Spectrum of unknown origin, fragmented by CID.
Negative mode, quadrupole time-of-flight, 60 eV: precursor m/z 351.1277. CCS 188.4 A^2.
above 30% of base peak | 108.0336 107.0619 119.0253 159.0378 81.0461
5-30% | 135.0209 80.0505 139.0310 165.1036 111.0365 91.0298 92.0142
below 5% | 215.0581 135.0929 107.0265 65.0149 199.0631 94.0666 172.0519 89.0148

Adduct [M-H]- -> M = 351.1277 + 1.0073 = 352.1350 Da
Exam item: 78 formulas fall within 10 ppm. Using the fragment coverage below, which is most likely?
C16H18F2N4O3 +0.8 ppm, 100%
C13H19F3N4O4 -2.5 ppm, 100%
C19H17FN4O2 +4.0 ppm, 100%
The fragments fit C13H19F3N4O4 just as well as C16H18F2N4O3, but the true formula is C16H18F2N4O3 (+0.8 ppm, RDBE 9).
Main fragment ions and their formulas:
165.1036 C9H13N2O-, loss of C7H4F2N2O2
159.0378 C6H5F2N2O-, loss of C10H12N2O2
139.0310 C6H4FN2O-, loss of C10H13FN2O2
119.0253 C6H3N2O-, loss of C10H14F2N2O2
107.0619 C6H7N2-, loss of C10H10F2N2O3
81.0461 C4H5N2-, loss of C12H12F2N2O3
80.0505 C5H6N-, loss of C11H11F2N3O3
Cleavage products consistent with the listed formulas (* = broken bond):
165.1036 *c1cnn(C2CCOCC2)c1C
159.0378 *Nc1ccc(OC(F)F)nc1
119.0253 *C(=O)Nc1ccc(*)nc1
81.0461 *c1cnn(*)c1C
Conclusion: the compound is Cc1c(C(=O)Nc2ccc(OC(F)F)nc2)cnn1C1CCOCC1, formula C16H18F2N4O3.
Positional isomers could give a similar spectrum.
